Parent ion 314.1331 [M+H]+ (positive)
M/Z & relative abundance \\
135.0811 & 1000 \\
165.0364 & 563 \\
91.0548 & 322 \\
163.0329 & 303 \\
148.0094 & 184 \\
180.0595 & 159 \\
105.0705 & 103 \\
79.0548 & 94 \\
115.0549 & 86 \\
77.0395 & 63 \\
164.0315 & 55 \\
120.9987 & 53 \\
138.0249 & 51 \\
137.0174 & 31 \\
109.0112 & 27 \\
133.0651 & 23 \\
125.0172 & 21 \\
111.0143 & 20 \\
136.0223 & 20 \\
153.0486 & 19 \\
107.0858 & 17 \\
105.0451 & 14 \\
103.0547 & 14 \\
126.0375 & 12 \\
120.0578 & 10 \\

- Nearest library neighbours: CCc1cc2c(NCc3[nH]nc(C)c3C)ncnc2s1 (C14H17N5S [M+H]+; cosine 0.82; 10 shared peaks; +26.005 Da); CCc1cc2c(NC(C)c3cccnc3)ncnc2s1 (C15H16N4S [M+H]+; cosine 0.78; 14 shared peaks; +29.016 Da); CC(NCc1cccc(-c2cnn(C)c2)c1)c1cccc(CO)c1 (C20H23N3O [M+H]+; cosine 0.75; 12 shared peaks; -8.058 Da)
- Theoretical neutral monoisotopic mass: 313.1249
- Empirical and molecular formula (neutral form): C17H19N3OS
- Which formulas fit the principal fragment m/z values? 180.0595 C8H10N3S+, 163.0329 C8H7N2S+, 148.0094 C7H4N2S+, 135.0811 C9H11O+, 115.0549 C9H7+, 105.0705 C8H9+, 91.0548 C7H7+, 79.0548 C6H7+
- Proper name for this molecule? 4-[({6-ethylthieno[2,3-d]pyrimidin-4-yl}amino)methyl]-2,6-dimethylphenol
- Propose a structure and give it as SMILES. CCc1cc2c(NCc3cc(C)c(O)c(C)c3)ncnc2s1
- Which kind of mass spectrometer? Bruker timsTOF Pro 2
- Collision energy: 60 eV
- CCS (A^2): 181.8
